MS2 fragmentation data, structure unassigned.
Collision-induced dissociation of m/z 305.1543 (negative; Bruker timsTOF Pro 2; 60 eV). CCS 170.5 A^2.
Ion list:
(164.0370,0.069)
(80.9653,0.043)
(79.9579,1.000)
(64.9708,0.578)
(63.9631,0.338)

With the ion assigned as [M-H]-, the free molecule has mass 305.1543 + 1.0073 = 306.1616.
Of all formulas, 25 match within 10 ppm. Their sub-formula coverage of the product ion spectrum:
C13H26N2O4S +0.8 ppm, 100%
C14H19FN6O +3.7 ppm, 3%
C17H18N6 +7.5 ppm, 3%
C9H22N8O2S +9.6 ppm, 49%
Note: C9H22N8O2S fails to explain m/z 79.9579, but C13H26N2O4S accounts for it as O3S-.
The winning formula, C13H26N2O4S, shows a +0.8 ppm deviation and RDBE 2.
Interpretation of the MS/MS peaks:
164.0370 C5H10NO3S-, loss of C8H15NO
79.9579 O3S-, loss of C13H25N2O
64.9708 HO2S-, loss of C13H24N2O2
63.9631 O2S-, loss of C13H25N2O2
The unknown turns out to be (2S,3S)-2-{[cyclohexyl(methyl)sulfamoyl]amino}-3-methylpentanoic acid; its formula is C13H26N2O4S and its SMILES is CCC(C)C(NS(=O)(=O)N(C)C1CCCCC1)C(=O)O.
